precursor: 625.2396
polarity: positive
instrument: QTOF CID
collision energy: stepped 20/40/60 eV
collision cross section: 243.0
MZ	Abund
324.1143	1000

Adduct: [2M+Na]+
Formula: C16H19N3OS
Rdbe: 9
